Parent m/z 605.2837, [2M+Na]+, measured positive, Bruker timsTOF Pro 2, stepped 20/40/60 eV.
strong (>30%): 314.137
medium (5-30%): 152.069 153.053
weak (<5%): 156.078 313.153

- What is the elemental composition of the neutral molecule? C16H21NO4
- Canonical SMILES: CCC(NC(=O)C1CCCOC1)(C(=O)O)c1ccccc1
